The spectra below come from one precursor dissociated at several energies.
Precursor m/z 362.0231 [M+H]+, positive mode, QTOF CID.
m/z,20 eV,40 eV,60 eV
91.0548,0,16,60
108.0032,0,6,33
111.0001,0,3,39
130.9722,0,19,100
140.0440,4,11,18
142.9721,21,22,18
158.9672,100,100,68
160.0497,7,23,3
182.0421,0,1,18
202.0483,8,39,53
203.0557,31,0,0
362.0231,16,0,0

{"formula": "C15H11ClF3NO2S", "smiles": "O=C(CS(=O)c1ccc(Cl)cc1)Nc1ccc(C(F)(F)F)cc1"}
